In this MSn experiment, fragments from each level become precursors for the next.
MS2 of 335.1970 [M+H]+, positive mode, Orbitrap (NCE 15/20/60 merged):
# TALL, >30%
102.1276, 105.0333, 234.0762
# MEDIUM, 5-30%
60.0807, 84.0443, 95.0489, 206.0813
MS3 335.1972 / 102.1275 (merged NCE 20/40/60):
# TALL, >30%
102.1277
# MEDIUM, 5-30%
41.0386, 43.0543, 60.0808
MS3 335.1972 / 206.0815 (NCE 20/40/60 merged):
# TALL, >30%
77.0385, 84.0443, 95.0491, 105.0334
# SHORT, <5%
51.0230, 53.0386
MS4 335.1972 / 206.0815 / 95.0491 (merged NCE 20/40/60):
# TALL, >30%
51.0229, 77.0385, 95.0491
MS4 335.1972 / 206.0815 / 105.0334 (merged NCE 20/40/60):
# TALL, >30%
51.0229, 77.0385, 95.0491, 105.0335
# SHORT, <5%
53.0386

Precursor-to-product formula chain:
C18H27N2O4+, minus C12H11NO4 gives C6H16N+
C18H27N2O4+, minus C7H15NO gives C11H12NO3+, minus C5H5NO2 gives C6H7O+
C18H27N2O4+, minus C7H15NO gives C11H12NO3+, minus C4H7NO2 gives C7H5O+
Elemental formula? C18H26N2O4
Molecule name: proglumide
Structure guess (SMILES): CCCN(CCC)C(=O)C(CCC(=O)O)NC(=O)c1ccccc1
